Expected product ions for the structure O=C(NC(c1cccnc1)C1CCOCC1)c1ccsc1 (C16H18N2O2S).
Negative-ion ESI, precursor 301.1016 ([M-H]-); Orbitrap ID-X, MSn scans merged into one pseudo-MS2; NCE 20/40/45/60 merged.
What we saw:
41.998 -> 6 [CNO-]
56.980 -> 2
82.995 -> 36 [C4H3S-]
108.045 -> 7
110.007 -> 4 [C5H4NS-]
110.061 -> 16 [C6H8NO-]
132.033 -> 3 [C7H4N2O-]
171.056 -> 3 [C10H7N2O-]
215.028 -> 5 [C11H7N2OS-]
216.036 -> 25 [C11H8N2OS-]
217.098 -> 4 [C12H13N2O2-]
301.101 -> 100 [C16H17N2O2S-]
